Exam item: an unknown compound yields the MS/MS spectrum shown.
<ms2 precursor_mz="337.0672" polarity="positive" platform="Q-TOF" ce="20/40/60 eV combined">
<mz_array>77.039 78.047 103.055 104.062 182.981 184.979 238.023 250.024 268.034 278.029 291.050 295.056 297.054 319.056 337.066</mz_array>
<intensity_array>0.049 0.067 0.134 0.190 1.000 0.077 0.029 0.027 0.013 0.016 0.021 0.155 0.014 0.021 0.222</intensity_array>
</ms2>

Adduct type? [M+H]+. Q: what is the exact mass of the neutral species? 336.0586. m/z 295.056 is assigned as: C12H16BrN4+. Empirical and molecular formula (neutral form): C14H17BrN4O. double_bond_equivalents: 8. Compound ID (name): N-(2-{1-[(2-bromo-3-methylphenyl)methyl]-1H-1,2,3-triazol-4-yl}ethyl)acetamide. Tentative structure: CC(=O)NCCc1cn(Cc2cccc(C)c2Br)nn1.
